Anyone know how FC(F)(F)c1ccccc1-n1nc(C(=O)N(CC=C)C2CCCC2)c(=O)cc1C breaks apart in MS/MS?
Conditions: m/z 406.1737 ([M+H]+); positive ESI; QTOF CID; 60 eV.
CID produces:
DOMINANT (over 30%): 205.058,253.059,280.070 | INTERMEDIATE (5 to 30%): 145.027,155.061,156.069,178.047,184.037,185.049,186.053 | MINOR (up to 5%): 127.036,129.058,134.041,147.036,158.040,164.031,192.025,198.054,204.050,210.040
